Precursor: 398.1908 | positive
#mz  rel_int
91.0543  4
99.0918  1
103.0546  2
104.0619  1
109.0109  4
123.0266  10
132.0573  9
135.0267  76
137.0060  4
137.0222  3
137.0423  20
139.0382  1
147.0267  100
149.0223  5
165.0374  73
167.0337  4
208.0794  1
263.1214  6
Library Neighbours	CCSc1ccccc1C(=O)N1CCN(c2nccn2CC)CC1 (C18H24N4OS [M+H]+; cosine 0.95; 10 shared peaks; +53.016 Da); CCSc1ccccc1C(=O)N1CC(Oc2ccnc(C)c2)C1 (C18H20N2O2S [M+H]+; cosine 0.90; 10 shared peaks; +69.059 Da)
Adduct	[M+H]+
Candidate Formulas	C30H23N (+1.2 ppm), C17H30F2NO5P (+1.4 ppm), C21H32ClNO2S (-1.8 ppm), C22H27N3O2S (+2.8 ppm), C14H25F6N3O3 (+8.8 ppm); 86 CHNOPSFCl formulas within 10 ppm
Formula	C22H27N3O2S
Groups	amide; tertiary amine; thioether; benzene ring; piperazine
Smiles	c1(SCC)ccccc1C(=O)N1CCN(CC(=O)NCc2ccccc2)CC1
Instrument	Bruker timsTOF Pro 2
Collision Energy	40 eV
Ccs	205.1
